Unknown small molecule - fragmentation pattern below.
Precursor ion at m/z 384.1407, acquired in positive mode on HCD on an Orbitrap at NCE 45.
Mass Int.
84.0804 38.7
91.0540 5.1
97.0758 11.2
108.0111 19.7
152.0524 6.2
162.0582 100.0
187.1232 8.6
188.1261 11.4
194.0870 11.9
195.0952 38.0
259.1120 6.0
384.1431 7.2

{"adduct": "[M+H-H2O]+", "formula": "C17H27N3O4S2", "groups": "amide, alcohol, tertiary amine, sulfonamide, piperidine, piperazine, thiophene", "smiles": "CS(=O)(=O)N1CCC(C(=O)N2CCN(CC(O)c3cccs3)CC2)CC1"}
